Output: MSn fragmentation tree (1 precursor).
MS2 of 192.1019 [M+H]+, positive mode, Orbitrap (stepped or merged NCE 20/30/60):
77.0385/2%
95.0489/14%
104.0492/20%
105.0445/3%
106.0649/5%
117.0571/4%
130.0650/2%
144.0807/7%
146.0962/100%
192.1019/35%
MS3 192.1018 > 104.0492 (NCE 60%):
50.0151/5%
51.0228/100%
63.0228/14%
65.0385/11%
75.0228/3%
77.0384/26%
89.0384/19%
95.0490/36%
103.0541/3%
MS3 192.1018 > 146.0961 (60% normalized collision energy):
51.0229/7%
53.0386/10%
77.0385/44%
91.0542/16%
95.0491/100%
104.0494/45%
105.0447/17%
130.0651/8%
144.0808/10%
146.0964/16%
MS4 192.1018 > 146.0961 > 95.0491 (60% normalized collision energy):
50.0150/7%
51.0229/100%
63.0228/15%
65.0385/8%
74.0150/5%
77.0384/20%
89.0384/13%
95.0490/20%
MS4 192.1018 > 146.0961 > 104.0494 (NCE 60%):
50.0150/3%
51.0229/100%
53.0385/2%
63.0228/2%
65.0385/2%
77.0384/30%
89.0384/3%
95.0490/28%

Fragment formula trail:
C11H14NO2+ -(C4H8O2)-> C7H6N+
C11H14NO2+ -(CH2O2)-> C10H12N+ -(C3H6)-> C7H6N+
FORMULA	C11H13NO2
SMILES	O=C(O)C1CCCN1c1ccccc1
